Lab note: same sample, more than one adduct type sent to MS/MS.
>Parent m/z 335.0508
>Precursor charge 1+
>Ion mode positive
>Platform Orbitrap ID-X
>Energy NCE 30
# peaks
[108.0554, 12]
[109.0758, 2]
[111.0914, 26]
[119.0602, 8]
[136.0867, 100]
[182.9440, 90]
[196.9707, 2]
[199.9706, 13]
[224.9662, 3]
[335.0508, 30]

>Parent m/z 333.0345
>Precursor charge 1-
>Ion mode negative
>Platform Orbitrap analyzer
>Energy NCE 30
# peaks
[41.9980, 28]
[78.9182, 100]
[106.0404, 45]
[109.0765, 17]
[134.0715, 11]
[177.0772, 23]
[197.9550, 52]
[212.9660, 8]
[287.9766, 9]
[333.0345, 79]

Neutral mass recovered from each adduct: 334.0435 from 335.0508 as [M+H]+; 334.0418 from 333.0345 as [M-H]-.
Molecular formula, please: C14H15BrN4O. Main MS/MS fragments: from the [M+H]+ precursor, 199.9706 C7H7BrNO+, 182.9440 C7H4BrO+, 136.0867 C7H10N3+, 111.0914 C6H11N2+, 108.0554 C5H6N3+. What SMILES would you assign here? CCn1ncc(C=NNC(=O)c2cccc(Br)c2)c1C. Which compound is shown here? 3-bromo-N'-[(1-ethyl-5-methyl-1H-pyrazol-4-yl)methylene]benzohydrazide.
